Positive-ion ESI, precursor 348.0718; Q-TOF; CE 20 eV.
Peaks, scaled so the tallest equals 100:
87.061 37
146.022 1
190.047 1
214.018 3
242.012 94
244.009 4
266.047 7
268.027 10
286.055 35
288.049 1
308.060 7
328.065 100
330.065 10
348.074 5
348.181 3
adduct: [M+H]+
formula: C14H15F2NO5S
groups: carboxylic acid; amide; benzene ring
smiles: CS(=O)(=O)c1cc(NC(=O)CC2CC(F)(F)C2)cc(C(=O)O)c1
name: 3-[2-(3,3-difluorocyclobutyl)acetamido]-5-methanesulfonylbenzoic acid
